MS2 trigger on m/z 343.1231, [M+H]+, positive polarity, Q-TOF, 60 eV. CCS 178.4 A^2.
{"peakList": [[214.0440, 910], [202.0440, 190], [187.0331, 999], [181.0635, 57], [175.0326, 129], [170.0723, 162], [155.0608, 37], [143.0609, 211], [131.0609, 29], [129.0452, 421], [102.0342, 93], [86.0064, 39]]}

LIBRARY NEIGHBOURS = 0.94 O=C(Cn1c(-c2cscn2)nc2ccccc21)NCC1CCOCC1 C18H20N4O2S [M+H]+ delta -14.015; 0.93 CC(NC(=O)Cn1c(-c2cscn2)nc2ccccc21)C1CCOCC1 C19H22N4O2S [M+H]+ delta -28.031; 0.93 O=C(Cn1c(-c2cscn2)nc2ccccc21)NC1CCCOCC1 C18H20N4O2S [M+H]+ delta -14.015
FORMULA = C17H18N4O2S
SMILES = O=C(Cn1c(-c2cscn2)nc2ccccc21)NCC1(CO)CC1
